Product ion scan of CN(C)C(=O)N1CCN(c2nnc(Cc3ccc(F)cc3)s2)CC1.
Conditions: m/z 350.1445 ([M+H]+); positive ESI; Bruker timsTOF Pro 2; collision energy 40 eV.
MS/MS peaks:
1) m_z:72.045 | intensity:100 | ann:C3H6NO+
2) m_z:109.046 | intensity:81 | ann:C7H6F+
3) m_z:193.024 | intensity:14 | ann:C9H6FN2S+
4) m_z:209.054 | intensity:10
5) m_z:236.066 | intensity:30 | ann:C11H11FN3S+
6) m_z:262.081 | intensity:25 | ann:C13H13FN3S+
7) m_z:263.078 | intensity:17 | ann:C12H12FN4S+
8) m_z:305.087 | intensity:89 | ann:C14H14FN4OS+
